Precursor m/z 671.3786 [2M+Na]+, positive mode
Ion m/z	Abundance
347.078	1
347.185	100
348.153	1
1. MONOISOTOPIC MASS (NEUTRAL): 324.1950
2. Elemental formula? C19H24N4O
3. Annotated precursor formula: C38H48N8NaO2+
4. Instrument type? Bruker timsTOF Pro 2
5. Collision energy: 40 eV
6. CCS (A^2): 275.1
